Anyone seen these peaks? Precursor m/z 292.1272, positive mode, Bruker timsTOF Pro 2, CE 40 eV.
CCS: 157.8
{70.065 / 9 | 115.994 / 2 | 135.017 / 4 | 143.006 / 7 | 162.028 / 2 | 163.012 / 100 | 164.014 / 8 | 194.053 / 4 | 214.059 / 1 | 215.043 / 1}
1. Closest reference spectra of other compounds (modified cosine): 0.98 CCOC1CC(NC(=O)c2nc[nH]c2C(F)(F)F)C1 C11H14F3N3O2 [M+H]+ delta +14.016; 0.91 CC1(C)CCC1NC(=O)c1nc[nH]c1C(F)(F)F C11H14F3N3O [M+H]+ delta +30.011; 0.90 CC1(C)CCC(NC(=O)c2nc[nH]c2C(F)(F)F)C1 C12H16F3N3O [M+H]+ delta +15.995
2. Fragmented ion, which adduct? [M+H]+
3. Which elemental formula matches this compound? C12H16F3N3O2
4. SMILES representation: CC(C)OC1CC(NC(=O)c2nc[nH]c2C(F)(F)F)C1
